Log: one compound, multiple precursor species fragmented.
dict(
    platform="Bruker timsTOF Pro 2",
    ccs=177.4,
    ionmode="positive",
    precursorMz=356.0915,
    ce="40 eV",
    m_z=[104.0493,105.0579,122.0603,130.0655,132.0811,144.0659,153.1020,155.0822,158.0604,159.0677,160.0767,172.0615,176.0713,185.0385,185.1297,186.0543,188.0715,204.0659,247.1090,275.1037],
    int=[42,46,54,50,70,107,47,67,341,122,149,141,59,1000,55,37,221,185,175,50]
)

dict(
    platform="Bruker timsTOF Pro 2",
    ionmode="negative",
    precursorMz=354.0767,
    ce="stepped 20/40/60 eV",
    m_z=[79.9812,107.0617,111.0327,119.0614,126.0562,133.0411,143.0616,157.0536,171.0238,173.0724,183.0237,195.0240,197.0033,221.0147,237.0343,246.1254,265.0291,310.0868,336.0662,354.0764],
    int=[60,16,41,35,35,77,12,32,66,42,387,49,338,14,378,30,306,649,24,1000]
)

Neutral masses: 355.0842 from 356.0915 as [M+H]+, 355.0840 from 354.0767 as [M-H]-.
formula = C14H17N3O6S
fragments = from the [M+H]+ precursor, 247.1090 C13H15N2O3+, 188.0715 C11H10NO2+, 185.0385 C7H9N2O2S+, 160.0767 C10H10NO+, 158.0604 C10H8NO+
smiles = CN(CC(=O)O)C(=O)C1CC(=O)N(c2cccc(S(N)(=O)=O)c2)C1
